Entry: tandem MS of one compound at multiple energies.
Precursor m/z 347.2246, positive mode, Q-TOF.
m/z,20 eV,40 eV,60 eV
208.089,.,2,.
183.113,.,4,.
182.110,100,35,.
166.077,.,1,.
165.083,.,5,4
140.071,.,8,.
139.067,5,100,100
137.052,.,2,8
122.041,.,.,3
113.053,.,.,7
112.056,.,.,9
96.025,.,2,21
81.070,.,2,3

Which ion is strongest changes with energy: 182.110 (C9H13FN3+) at the low end, 139.067 (C7H8FN2+) at the high end.
Which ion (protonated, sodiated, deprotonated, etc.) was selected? [M+H]+. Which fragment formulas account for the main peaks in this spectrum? 182.110 C9H13FN3+, 139.067 C7H8FN2+, 96.025 C5H3FN+. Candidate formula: C19H27FN4O. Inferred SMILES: O=C(NC1CCCC(C2CC2)C1)N1CCN(c2ccc(F)cn2)CC1. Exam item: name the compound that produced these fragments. rac-N-[(1R,3S)-3-cyclopropylcyclohexyl]-4-(5-fluoropyridin-2-yl)piperazine-1-carboxamide.
